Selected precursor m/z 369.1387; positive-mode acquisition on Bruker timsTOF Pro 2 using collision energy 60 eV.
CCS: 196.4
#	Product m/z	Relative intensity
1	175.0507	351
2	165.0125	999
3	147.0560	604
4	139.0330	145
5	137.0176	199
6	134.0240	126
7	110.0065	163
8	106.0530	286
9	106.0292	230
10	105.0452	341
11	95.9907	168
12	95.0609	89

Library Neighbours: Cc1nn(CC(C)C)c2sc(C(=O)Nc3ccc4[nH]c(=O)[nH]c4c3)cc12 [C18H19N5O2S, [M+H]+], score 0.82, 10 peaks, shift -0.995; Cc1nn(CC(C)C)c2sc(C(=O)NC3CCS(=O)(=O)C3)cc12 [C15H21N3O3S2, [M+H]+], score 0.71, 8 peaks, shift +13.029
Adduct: [M+H]+
Formula: C19H20N4O2S
Precursor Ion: C19H21N4O2S+
Groups: amide, benzene ring, thiophene, pyrazole
Smiles: Cc1nc2cc(NC(=O)c3cc4c(C)nn(CC(C)C)c4s3)ccc2o1
